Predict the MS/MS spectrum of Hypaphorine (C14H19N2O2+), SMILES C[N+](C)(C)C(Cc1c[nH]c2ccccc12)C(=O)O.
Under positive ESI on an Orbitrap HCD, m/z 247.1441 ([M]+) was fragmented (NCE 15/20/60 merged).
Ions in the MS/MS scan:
# Short (<5%)
44.0494, 91.0540, 117.0697, 170.0603
# Medium (5-30%)
115.0540, 142.0651, 143.0729, 144.0808, 146.0600, 247.1446
# Tall (>30%)
60.0807, 118.0649, 188.0708
